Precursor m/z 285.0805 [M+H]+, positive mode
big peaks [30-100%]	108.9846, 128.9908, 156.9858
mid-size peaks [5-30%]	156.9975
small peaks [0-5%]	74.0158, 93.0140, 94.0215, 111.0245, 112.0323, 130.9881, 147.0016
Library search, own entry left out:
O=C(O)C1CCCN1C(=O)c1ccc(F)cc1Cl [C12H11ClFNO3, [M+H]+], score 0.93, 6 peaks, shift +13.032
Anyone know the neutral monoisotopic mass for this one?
284.0728
Which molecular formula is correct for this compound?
C13H14ClFN2O2
In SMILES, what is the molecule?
CC1CN(C(=O)c2ccc(F)cc2Cl)CC1C(N)=O
MS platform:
Bruker timsTOF Pro 2
CE:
60 eV
CCS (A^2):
157.9
